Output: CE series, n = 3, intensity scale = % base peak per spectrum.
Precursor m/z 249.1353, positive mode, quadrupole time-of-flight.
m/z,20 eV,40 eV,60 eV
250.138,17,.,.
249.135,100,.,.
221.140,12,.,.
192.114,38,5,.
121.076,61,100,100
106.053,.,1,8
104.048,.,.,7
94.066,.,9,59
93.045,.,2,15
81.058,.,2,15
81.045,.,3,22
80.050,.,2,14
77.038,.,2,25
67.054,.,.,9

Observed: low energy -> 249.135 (C12H17N4O2+) base peak; high energy -> 121.076 (C7H9N2+) base peak.
{"adduct": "[M+H]+", "fragments": "221.140 C11H17N4O+, 192.114 C10H14N3O+, 121.076 C7H9N2+, 94.066 C6H8N+, 93.045 C5H5N2+, 81.058 C5H7N+, 81.045 C4H5N2+, 80.050 C5H6N+", "formula": "C12H16N4O2", "smiles": "C1(C(=O)N2CCNC(=O)C2)CCCc2[nH]ncc21"}
